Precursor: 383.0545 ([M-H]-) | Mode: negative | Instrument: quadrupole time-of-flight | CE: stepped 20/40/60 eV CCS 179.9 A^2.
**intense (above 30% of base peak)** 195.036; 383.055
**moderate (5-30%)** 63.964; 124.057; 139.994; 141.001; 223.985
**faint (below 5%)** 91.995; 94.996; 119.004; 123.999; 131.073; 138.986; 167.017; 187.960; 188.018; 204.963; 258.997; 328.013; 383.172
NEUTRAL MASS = 384.0614
PRECURSOR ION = C16H16FN2O4S2-
FRAGMENTS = 141.001 C6H5O2S-; 139.994 C6H4O2S-; 124.057 C7H7FN-
FORMULA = C16H17FN2O4S2
RDBE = 9
GROUPS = aniline nitrogen; sulfonamide; benzene ring; aryl fluoride
SMILES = CN(c1ccccc1F)S(=O)(=O)c1cccc(S(=O)(=O)NC2CC2)c1
